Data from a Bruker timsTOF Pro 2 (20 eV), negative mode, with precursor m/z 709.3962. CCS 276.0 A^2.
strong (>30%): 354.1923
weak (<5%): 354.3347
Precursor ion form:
[2M-H]-
Chemical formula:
C19H25N5O2
